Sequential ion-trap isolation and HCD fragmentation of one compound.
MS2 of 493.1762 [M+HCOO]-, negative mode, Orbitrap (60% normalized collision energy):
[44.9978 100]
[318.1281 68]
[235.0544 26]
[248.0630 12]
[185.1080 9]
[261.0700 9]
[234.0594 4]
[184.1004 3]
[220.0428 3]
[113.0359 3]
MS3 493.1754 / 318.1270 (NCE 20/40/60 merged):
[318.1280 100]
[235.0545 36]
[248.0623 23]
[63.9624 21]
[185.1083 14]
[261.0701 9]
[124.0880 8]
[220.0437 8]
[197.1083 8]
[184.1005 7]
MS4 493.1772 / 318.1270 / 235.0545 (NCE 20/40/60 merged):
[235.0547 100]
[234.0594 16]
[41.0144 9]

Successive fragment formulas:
C22H29N4O7S-, minus C6H9NO5 gives C16H20N3O2S-, minus C5H9N gives C11H11N2O2S-
Formula: C21H28N4O5S
Smiles: C(C)(NC(=O)N1CCCN(C2=NS(=O)(=O)C(c3ccc(C)cc3)=C2C)CC1)C(=O)OC
Name: METHYL N-({4-[4-METHYL-5-(4-METHYLPHENYL)-1,1-DIOXIDO-3-ISOTHIAZOLYL]-1,4-DIAZEPAN-1-YL}CARBONYL)ALANINATE
